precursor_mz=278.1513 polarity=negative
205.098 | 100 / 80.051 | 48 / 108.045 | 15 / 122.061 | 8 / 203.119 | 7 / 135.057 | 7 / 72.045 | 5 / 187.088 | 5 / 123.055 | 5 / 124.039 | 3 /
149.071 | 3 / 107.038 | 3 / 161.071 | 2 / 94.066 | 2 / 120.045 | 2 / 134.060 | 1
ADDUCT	[M-H]-
NEUTRAL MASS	279.1583
FORMULA	C14H21N3O3
FRAGMENTS	205.098 C11H13N2O2-; 108.045 C6H6NO-; 80.051 C5H6N-
SMILES	CNC(=O)CC1(O)CCCN(C(=O)c2[nH]ccc2C)C1
NAME	2-[3-hydroxy-1-(3-methyl-1H-pyrrole-2-carbonyl)piperidin-3-yl]-N-methylacetamide
INSTRUMENT	Bruker timsTOF Pro 2
COLLISION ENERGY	40 eV
CCS	165.2
